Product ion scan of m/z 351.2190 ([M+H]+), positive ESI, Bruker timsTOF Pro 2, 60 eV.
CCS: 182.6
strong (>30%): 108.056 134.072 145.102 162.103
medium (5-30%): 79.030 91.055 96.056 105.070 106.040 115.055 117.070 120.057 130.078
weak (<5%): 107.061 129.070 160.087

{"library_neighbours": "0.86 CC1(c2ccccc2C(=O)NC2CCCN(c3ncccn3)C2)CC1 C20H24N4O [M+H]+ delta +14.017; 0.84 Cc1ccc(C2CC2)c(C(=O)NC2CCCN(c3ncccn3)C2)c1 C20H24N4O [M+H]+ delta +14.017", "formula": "C21H26N4O", "precursor_ion": "C21H27N4O+", "smiles": "O=C(Cc1ccc2c(c1)CCCC2)NC1CCCN(c2ncccn2)C1"}
